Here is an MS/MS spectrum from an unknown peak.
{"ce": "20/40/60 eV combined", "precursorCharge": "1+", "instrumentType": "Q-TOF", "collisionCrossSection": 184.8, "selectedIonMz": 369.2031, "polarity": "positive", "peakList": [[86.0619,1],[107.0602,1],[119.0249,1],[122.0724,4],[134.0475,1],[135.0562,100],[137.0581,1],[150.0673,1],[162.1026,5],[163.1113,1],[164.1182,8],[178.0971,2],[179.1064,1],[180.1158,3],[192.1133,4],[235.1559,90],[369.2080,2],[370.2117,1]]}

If [M+H]+ is correct, the neutral compound is 369.2031 - 1.0073 = 368.1958 Da.
Exam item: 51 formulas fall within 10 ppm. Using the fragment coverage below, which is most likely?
C19H24N6O2 -0.7 ppm, 99%
C14H25ClN10 +1.6 ppm, 99%
C18H28N2O6 +3.0 ppm, 99%
C16H25FN6O3 -3.8 ppm, 99%
C17H29N4O3P -5.2 ppm, 99%
Fragments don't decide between C19H24N6O2 and C14H25ClN10 here. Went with C19H24N6O2 (-0.7 ppm, RDBE 11).
Annotated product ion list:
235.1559 C12H19N4O+, loss of C7H6N2O
192.1133 C10H14N3O+, loss of C9H11N3O
164.1182 C9H14N3+, loss of C10H11N3O2
162.1026 C9H12N3+, loss of C10H13N3O2
135.0562 C7H7N2O+, loss of C12H18N4O
122.0724 C6H8N3+, loss of C13H17N3O2
So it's Cc1ccc(NC(=O)N2CCOC(c3ccnc(N4CCCC4)n3)C2)cn1, which fits C19H24N6O2.
